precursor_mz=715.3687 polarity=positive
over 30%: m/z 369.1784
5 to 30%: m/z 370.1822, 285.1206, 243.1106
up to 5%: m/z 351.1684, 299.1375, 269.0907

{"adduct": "[2M+Na]+", "formula": "C19H26N2O4", "fragments": "369.1784 C19H26N2NaO4+; 285.1206 C14H18N2NaO3+; 243.1106 C12H16N2NaO2+", "smiles": "CN1C(=O)C(C)(C)COc2ccc(NC(=O)CC3(O)CCCC3)cc21", "name": "2-(1-hydroxycyclopentyl)-N-(3,3,5-trimethyl-4-oxo-2,3,4,5-tetrahydro-1,5-benzoxazepin-7-yl)acetamide", "instrument": "Bruker timsTOF Pro 2", "collision_energy": "60 eV", "ccs": "265.6"}
